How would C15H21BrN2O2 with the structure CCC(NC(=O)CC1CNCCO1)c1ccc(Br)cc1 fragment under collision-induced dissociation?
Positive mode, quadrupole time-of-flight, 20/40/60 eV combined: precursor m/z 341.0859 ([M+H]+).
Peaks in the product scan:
84.046 / 23 [C4H6NO+]; 86.061 / 3 [C4H8NO+]; 89.040 / 2; 90.047 / 5; 117.071 / 17 [C9H9+]; 118.079 / 16 [C9H10+]; 128.071 / 5 [C6H10NO2+]; 145.098 / 12 [C6H13N2O2+]; 168.966 / 100 [C7H6Br+]; 196.997 / 42 [C9H10Br+]; 280.034 / 23 [C13H15BrNO+]; 341.086 / 31 [C15H22BrN2O2+]
